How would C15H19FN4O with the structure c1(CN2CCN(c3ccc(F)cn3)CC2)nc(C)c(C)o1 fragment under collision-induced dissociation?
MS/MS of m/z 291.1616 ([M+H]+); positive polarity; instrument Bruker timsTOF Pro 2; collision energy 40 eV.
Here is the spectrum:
strong (>30%): 194.1096 165.0831 139.0672 110.0606
medium (5-30%): 179.0858 137.0515 96.0251 82.0659
CCS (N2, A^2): 168.8
